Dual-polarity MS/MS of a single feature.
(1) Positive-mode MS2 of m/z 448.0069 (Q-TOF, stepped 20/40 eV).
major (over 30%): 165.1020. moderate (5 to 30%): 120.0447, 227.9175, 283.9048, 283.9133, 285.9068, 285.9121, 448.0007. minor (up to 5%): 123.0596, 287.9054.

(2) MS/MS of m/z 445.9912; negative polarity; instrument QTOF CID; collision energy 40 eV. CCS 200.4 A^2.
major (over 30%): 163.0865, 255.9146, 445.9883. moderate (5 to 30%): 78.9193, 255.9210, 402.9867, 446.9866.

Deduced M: 446.9996 from 448.0069 as [M+H]+, 446.9985 from 445.9912 as [M-H]-.
- What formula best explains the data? C19H15BrClN3O3
- What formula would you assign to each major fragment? from the [M+H]+ precursor, 283.9133 C10H4BrClNO2+; 165.1020 C9H13N2O+; 120.0447 C7H6NO+
- Structure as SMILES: CCNC(=O)c1ccc(NC(=O)c2c[nH]c3c(Cl)cc(Br)cc3c2=O)cc1
